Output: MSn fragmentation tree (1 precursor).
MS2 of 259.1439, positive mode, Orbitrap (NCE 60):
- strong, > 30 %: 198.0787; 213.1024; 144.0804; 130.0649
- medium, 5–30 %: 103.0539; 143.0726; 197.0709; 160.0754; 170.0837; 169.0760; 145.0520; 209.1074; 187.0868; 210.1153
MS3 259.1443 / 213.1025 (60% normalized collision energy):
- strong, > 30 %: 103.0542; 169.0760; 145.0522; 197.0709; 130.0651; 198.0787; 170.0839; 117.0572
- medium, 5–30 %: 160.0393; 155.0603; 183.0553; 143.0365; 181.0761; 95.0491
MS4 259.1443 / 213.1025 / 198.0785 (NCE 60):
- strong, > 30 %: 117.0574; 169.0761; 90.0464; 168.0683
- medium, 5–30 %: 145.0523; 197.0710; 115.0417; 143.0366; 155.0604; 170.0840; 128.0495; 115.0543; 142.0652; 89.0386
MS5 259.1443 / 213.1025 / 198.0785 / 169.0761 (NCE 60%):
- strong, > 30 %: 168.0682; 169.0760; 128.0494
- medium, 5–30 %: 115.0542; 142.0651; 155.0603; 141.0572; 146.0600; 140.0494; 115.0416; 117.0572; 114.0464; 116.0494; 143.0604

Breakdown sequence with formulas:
C15H19N2O2+, minus C2H6O gives C13H13N2O+, minus CH3 gives C12H10N2O+, minus CHO gives C11H9N2+
1. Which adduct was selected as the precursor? [M+H]+
2. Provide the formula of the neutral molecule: C15H18N2O2
3. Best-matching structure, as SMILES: COc1cccc2c(N3CCCC(O)C3)nccc12
